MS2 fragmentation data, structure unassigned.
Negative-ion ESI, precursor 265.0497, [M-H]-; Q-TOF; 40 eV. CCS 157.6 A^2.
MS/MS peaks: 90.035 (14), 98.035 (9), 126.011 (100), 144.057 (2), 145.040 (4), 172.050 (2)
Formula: C11H11ClN4O2
Smiles: Cn1ncn(CC(=O)Nc2ccccc2Cl)c1=O
